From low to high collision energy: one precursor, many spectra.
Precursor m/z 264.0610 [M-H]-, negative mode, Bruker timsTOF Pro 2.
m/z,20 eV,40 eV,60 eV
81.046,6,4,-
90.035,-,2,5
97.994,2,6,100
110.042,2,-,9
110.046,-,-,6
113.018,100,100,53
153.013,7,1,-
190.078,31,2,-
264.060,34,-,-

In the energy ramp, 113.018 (C4H5N2S-) starts as the base peak and 97.994 (C3H2N2S-) ends as it.
{"fragments": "113.018 C4H5N2S-; 97.994 C3H2N2S-", "formula": "C12H12FN3OS", "smiles": "Cn1ccnc1SCC(=O)Nc1cccc(F)c1"}
